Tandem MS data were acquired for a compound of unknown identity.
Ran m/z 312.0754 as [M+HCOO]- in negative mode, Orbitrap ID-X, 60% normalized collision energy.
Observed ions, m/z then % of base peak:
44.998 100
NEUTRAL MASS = 267.0775
PRECURSOR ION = C13H15ClN3O4-
FORMULA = C12H14ClN3O2
RDBE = 7
GROUPS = alcohol, pyrimidine, aryl chloride
SMILES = OCC1CC(n2ccc3c(Cl)ncnc32)CC1O
